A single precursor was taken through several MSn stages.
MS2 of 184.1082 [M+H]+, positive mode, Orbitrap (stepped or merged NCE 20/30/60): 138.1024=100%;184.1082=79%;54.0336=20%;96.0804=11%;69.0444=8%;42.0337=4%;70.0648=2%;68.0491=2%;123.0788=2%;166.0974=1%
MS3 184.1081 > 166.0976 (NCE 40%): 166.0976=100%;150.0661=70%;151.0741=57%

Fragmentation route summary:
C8H14N3O2+ -(H2O)-> C8H12N3O+
Question: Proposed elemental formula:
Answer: C8H13N3O2
Question: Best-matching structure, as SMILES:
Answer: O=C(O)Cc1nc(C(C)C)nn1C
